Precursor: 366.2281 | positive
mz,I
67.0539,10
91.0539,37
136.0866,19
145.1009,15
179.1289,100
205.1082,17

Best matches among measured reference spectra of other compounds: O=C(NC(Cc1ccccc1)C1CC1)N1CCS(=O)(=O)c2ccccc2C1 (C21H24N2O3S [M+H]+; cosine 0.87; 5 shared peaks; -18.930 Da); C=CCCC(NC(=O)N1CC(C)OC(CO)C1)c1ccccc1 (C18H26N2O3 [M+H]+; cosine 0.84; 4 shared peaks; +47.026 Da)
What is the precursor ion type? [M+H]+
Top-ranked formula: C21H27N5O
What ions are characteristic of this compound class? 91.0539 = benzyl/tropylium
Annotated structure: C=CCCC(NC(=O)N1CCN(c2nccnc2C)CC1)c1ccccc1
Instrument: Orbitrap ID-X
CE: NCE 30
